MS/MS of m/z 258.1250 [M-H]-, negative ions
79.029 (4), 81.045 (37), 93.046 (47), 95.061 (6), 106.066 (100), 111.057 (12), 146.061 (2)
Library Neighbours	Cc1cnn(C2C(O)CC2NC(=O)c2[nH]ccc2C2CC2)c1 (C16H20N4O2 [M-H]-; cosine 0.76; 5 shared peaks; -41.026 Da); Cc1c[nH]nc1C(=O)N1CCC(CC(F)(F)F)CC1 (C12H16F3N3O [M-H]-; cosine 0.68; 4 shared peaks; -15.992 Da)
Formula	C14H17N3O2
Smiles	Cc1cccc(NC(=O)Cn2cc(CCO)cn2)c1
Name	2-[4-(2-hydroxyethyl)-1H-pyrazol-1-yl]-N-(3-methylphenyl)acetamide
Instrument	Bruker timsTOF Pro 2
Collision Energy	60 eV
Ccs	167.8
